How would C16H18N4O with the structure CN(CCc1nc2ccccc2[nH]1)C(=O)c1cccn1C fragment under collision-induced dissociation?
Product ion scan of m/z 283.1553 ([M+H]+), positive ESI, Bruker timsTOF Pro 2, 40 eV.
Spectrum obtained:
80.0505 : 6 (C5H6N+) | 92.0503 : 4 (C6H6N+) | 108.0452 : 83 (C6H6NO+) | 145.0768 : 100 (C9H9N2+) | 202.0982 : 3 (C11H12N3O+)
Collision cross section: 166.6
